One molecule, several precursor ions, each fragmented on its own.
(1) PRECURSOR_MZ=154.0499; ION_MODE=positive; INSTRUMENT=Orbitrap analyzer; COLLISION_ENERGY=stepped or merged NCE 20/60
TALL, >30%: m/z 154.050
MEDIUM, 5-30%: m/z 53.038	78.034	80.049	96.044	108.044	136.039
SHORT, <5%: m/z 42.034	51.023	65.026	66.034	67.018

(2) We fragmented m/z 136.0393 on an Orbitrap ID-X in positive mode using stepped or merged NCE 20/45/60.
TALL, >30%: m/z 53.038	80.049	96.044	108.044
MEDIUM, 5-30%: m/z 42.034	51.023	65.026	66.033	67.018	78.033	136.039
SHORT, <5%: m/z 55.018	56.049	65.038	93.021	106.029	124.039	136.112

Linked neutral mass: 153.0426 from 154.0499 as [M+H]+, 153.0426 from 136.0393 as [M+H-H2O]+
Formula	C7H7NO3
Fragments	from the [M+H]+ precursor, 136.039 C7H6NO2+; 108.044 C6H6NO+; 96.044 C5H6NO+; 80.049 C5H6N+; 78.034 C5H4N+
Smiles	Cn1cccc(C(=O)O)c1=O
